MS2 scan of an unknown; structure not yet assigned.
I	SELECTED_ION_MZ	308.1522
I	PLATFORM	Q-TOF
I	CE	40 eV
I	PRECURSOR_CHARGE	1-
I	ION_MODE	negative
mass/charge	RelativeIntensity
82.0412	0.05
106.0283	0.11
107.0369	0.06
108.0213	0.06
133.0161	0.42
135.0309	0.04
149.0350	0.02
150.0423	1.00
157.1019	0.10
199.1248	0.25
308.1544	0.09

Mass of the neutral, [M-H]- basis: 308.1522 + 1.0073 = 309.1595 Da
Exam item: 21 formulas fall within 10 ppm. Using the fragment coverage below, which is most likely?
C17H19N5O +1.7 ppm, 100%
C14H20FN5O2 -2.0 ppm, 100%
C14H23N5OS -9.2 ppm, 100%
Parsimony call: C17H19N5O (+1.7 ppm, RDBE 11) beats C14H20FN5O2, which covers the fragments equally but needs more heteroatom kinds.
Annotated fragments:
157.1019 C12H13-, loss of C5H5N5O
150.0423 C5H4N5O-, loss of C12H14
135.0309 C5H3N4O-, loss of C12H15N
133.0161 C5HN4O-, loss of C12H17N
107.0369 C4H3N4-, loss of C13H15NO
Structural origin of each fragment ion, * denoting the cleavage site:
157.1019 *C1CCc2ccc(C(C)C)cc21
150.0423 *Nc1nc(=O)c2cn[nH]c2[nH]1
135.0309 *c1nc(=O)c2cn[nH]c2[nH]1
133.0161 *c1nc(=O)c2cn[nH]c2[nH]1
Pretty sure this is CC(C)c1ccc2c(c1)C(Nc1nc(=O)c3cn[nH]c3[nH]1)CC2 - formula checks out as C17H19N5O.
